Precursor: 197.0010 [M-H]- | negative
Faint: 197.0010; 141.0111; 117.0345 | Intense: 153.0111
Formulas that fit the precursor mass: C8H7O4P (+0.4 ppm), C9H7ClO3 (-0.5 ppm), C7H9ClF2S (+0.6 ppm), C7H3FN2O4 (+3.0 ppm), C5H5F3N2OS (+4.1 ppm); 7 CHNOPSFCl formulas within 5 ppm
Formula: C9H7ClO3
Annotated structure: O=C(O)C1Cc2cc(Cl)ccc2O1
Instrument: Orbitrap ID-X
CE: NCE 30
